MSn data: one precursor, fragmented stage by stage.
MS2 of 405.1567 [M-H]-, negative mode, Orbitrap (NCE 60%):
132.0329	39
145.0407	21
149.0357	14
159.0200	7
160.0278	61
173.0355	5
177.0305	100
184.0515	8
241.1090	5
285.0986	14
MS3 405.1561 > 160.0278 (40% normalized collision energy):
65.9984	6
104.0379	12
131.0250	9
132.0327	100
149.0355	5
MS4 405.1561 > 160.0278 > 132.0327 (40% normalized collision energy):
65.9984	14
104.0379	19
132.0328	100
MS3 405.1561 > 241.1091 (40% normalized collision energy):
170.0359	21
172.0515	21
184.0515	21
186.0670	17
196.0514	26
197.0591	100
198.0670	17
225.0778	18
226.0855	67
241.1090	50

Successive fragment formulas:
C22H21N4O4- -(C14H17N2O2)-> C8H4N2O2- -(CO)-> C7H4N2O-
C22H21N4O4- -(C9H8O3)-> C13H13N4O-
Formula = C22H22N4O4
Smiles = COc1ccnc2[nH]cc(C(=O)C(=O)N3CCN(C(=O)c4ccccc4)CC3C)c12
